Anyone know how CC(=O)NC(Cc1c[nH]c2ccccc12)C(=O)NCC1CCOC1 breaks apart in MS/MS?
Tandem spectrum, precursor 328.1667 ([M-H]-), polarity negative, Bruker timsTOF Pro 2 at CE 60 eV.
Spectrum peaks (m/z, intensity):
73.0413,1000 127.0879,113[C6H11N2O-] 142.0654,108[C10H8N-] 157.0983,905[C7H13N2O2-]
CCS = 177.8
